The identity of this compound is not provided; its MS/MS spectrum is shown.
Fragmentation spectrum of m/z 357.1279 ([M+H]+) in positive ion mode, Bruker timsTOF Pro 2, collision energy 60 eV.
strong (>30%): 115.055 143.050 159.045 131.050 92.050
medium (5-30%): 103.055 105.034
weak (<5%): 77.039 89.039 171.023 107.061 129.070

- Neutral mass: 356.1195
- Any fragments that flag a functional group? 77.039 = phenyl
- What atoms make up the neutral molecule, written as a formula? C19H20N2O3S
- Ring/double-bond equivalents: 11
- Inferred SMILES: c1ccnc(CNS(=O)(=O)c2ccc(OCCC)c3ccccc23)c1
- Compound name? 4-propoxy-N-[(pyridin-2-yl)methyl]naphthalene-1-sulfonamide
